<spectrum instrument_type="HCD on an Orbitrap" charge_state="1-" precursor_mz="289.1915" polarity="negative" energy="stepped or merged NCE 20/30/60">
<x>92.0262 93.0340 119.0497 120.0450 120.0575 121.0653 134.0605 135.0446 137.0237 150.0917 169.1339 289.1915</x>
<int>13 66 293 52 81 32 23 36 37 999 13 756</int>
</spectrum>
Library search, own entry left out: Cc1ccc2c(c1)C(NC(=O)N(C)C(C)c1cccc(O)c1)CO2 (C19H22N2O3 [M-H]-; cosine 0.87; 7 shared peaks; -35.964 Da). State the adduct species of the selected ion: [M-H]-. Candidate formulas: C12H27ClN6 (+0.7 ppm), C17H26N2O2 (-2.2 ppm), C10H23FN8O (+3.1 ppm); 4 CHNOPSFCl formulas within 5 ppm. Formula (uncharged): C17H26N2O2. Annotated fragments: 150.0917 C9H12NO-, 121.0653 C8H9O-, 120.0575 C8H8O-, 119.0497 C8H7O-, 93.0340 C6H5O-. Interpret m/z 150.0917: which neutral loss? C8H13NO. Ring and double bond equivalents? 6. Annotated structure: CC(c1cccc(O)c1)N(C)C(=O)NC1CCCCCC1.
